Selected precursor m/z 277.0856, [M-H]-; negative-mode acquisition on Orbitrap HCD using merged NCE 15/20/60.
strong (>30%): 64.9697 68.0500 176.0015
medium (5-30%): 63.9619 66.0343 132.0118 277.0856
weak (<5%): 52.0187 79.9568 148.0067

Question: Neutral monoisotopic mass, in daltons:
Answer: 278.0936
Question: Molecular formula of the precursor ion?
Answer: C10H17N2O5S-
Question: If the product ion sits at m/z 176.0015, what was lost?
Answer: C5H11NO
Question: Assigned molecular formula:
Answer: C10H18N2O5S
Question: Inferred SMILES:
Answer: C=CCC(NS(=O)(=O)N1CCOC(C)C1)C(=O)O
